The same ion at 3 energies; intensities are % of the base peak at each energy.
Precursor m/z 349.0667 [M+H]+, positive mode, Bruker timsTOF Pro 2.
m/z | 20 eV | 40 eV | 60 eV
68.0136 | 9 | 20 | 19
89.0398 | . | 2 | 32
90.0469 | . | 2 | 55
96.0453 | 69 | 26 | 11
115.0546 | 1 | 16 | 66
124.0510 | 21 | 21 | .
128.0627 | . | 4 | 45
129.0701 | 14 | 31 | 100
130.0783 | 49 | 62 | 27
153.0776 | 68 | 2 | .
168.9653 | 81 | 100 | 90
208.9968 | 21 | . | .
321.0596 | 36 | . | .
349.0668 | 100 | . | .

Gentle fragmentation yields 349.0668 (C15H18BrN4O+) as the main ion, while stronger fragmentation makes 129.0701 (C10H9+) the main ion.
FRAGMENTS	208.9968 C10H10Br+, 168.9653 C7H6Br+, 153.0776 C6H9N4O+, 130.0783 C10H10+, 129.0701 C10H9+, 128.0627 C10H8+, 124.0510 C5H6N3O+, 115.0546 C9H7+
FORMULA	C15H17BrN4O
SMILES	CCn1cc(C(=O)N2CC(Cc3ccccc3Br)C2)nn1
